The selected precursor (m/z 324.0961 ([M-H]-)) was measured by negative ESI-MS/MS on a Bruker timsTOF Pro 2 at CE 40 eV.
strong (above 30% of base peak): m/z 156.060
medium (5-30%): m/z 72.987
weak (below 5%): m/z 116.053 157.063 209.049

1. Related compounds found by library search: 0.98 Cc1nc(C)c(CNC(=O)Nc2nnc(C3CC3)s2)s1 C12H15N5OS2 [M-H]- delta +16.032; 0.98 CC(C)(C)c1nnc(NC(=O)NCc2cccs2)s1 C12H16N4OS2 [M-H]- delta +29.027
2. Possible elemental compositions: C7H18F3N5O4S (+0.7 ppm), C13H19N5OS2 (+0.8 ppm), C14H20N3O2PS (+6.1 ppm), C13H19F3NO3P (-6.4 ppm); 58 CHNOPSFCl formulas within 10 ppm
3. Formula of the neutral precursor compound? C13H19N5OS2
4. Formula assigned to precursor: C13H18N5OS2-
5. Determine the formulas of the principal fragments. 156.060 C6H10N3S-
6. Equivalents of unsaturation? 7
7. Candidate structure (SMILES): c1nc(CNC(=O)Nc2nnc(C(C)(C)C)s2)sc1CC
